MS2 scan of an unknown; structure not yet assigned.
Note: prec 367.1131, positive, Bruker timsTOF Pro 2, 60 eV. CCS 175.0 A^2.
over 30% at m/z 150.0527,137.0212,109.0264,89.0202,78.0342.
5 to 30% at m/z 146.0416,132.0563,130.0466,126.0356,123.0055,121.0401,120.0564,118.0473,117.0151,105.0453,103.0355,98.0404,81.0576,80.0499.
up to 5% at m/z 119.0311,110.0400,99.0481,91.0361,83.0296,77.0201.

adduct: [M+H]+
formula: C15H13F3N6O2
smiles: FC(F)(F)C1(c2nc(-c3ccccn3)no2)CCN(Cc2cnon2)C1
